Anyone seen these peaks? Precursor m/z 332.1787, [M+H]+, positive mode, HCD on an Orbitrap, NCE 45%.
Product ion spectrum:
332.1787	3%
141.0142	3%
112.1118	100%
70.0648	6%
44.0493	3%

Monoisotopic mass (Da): 331.1718
Precursor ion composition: C18H26N3OS+
For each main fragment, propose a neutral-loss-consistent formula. 112.1118 C7H14N+; 70.0648 C4H8N+; 44.0493 C2H6N+
Deduce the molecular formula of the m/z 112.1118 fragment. C7H14N+
Chemical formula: C18H25N3OS
What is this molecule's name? N-(3-cyano-4-methyl-4,5,6,7-tetrahydro-1-benzothien-2-yl)-2-(4-methyl-1-piperidinyl)acetamide
Identify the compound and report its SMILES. CC1CCN(CC(=O)Nc2sc3c(c2C#N)C(C)CCC3)CC1
